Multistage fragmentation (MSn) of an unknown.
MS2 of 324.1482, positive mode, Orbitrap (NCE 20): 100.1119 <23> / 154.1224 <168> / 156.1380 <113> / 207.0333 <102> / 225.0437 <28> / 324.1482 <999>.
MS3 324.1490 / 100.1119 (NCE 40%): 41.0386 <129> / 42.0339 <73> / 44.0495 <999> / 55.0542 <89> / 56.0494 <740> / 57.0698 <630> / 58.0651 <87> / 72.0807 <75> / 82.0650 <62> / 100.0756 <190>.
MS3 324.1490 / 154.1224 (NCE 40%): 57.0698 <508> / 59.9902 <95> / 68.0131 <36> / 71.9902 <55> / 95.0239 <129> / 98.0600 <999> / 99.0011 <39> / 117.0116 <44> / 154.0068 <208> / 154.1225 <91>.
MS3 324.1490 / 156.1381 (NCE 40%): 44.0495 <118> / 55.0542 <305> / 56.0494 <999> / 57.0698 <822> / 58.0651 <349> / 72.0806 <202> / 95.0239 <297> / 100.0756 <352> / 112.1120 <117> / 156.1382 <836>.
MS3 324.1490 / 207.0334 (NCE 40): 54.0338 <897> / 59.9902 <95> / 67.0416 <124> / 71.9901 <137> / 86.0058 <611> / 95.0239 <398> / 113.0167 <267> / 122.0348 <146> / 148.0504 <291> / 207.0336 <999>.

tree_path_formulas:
C14H22N5O2S+, minus C8H8N4O2S gives C6H14N+
C14H22N5O2S+, minus C5H6N4OS gives C9H16NO+
C14H22N5O2S+, minus C5H4N4OS gives C9H18NO+
C14H22N5O2S+, minus C6H15NO gives C8H7N4OS+
Adduct: [M+H]+
Formula: C14H21N5O2S
Smiles: CC(C)CN1CCOC(CNc2nnc(-c3ccon3)s2)C1
